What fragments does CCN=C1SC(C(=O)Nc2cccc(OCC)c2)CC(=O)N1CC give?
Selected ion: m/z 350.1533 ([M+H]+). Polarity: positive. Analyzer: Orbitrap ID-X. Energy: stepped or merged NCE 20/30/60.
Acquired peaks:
strong (>30%): 350.1530 157.0427 133.0789 213.0690 185.0741
medium (5-30%): 185.0377 148.0391 218.0811 162.0547 98.0232 126.0545 46.0649 71.0600 152.0618 55.0176 250.9924 129.0116 99.0913 80.0128 88.0211
